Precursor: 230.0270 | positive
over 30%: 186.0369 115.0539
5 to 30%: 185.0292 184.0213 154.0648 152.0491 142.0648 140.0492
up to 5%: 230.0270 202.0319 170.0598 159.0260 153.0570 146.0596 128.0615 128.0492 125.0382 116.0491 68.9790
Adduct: [M+H]+
Formula: C12H7NO2S
Rdbe: 10
Class: Organoheterocyclic compounds > Quinolines and derivatives
Smiles: O=C(O)c1cc2cc3ccccc3nc2s1
Instrument: Orbitrap ID-X
Collision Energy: 60% (normalized)
